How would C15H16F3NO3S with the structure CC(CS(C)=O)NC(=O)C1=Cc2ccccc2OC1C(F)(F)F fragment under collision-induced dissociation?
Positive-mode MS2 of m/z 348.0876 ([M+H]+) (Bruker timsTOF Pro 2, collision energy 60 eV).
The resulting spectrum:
strong (>30%): 177.035 163.036 151.036 133.045
medium (5-30%): 227.032 199.037 183.041 182.034 171.043 157.065 149.040 143.030
Ion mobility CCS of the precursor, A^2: 172.5
